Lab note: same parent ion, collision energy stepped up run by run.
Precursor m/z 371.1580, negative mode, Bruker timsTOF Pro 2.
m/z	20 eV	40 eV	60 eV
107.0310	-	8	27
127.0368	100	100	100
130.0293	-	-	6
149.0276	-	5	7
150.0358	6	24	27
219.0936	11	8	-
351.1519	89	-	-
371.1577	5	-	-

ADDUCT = [M-H]-
FORMULA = C21H22F2N2O2
SMILES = O=C(Cc1cccc(F)c1F)NC1CCN(C(=O)CCc2ccccc2)C1
